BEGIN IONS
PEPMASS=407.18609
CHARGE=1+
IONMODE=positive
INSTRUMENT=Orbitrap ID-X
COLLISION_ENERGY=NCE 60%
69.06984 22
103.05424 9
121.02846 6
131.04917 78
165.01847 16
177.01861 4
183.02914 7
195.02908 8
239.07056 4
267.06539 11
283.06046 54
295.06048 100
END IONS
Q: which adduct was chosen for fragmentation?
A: [M+H]+
Q: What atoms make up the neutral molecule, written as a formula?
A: C25H26O5
Q: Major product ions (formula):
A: 295.06048 C17H11O5+; 283.06046 C16H11O5+; 69.06984 C5H9+
Q: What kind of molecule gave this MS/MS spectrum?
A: Isoflav-2-enes
Q: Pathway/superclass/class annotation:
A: Shikimates and Phenylpropanoids; Isoflavonoids
Q: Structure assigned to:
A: isolupalbigenin
Q: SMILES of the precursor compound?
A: CC(C)=CCc1cc(-c2coc3c(CC=C(C)C)c(O)cc(O)c3c2=O)ccc1O
